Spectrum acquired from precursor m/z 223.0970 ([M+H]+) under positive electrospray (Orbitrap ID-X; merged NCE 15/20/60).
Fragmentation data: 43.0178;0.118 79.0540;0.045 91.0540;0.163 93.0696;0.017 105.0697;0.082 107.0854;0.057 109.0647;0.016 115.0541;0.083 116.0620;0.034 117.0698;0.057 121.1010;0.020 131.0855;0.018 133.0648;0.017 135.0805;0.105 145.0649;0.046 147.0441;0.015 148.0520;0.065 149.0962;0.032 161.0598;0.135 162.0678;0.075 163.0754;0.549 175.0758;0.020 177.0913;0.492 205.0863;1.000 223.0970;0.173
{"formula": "C12H14O4", "smiles": "CC1=CC2=C(C)C(=O)C(C)(O)C(O)C2=CO1"}
